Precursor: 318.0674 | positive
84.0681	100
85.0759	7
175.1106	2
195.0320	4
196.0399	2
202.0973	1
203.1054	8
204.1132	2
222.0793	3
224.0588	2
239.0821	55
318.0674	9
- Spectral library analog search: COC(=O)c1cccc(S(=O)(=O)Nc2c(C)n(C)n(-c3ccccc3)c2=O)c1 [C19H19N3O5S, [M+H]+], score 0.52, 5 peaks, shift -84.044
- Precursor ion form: [M+H]+
- Formulas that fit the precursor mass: C12H16ClN3O3S (+0.1 ppm), C11H13F5NO2P (-0.9 ppm), C8H6F3N9O2 (+1.5 ppm), C9H17ClFN3O4S (-3.5 ppm); 34 CHNOPSFCl formulas within 5 ppm
- Which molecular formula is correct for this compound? C12H16ClN3O3S
- What's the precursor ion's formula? C12H17ClN3O3S+
- SMILES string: Cc1c(OCC2=NCCN2)ccc(Cl)c1NS(C)(=O)=O
- Common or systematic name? Dabuzalgron
- Which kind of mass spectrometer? Orbitrap ID-X
- Which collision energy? NCE 30%
